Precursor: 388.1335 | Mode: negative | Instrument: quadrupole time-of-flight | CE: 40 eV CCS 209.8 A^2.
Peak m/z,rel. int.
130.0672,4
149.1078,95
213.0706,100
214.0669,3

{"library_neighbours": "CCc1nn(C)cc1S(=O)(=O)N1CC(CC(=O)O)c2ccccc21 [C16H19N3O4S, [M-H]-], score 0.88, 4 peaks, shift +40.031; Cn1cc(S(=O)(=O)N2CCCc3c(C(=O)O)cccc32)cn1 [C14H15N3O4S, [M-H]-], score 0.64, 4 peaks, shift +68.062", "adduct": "[M-H]-", "formula": "C19H23N3O4S", "precursor_ion": "C19H22N3O4S-", "fragments": "213.0706 C9H13N2O2S-, 149.1078 C9H13N2-, 130.0672 C9H8N-", "groups": "carboxylic acid; sulfonamide; benzene ring; imidazole", "smiles": "CCc1nc(S(=O)(=O)N2Cc3ccccc3CC2C(=O)O)cn1CC1CC1"}
